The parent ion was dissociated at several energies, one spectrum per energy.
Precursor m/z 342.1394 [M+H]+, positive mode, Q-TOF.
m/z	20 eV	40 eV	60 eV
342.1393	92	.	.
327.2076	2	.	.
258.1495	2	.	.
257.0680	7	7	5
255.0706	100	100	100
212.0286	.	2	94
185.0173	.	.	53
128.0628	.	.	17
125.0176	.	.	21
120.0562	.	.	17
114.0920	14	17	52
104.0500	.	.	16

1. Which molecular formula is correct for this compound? C17H19N5OS
2. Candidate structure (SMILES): c1ccc(-c2nsc3c(NCCN4CCOCC4)ncnc23)cc1
3. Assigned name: N-[2-(morpholin-4-yl)ethyl]-3-phenyl-[1,2]thiazolo[4,5-d]pyrimidin-7-amine
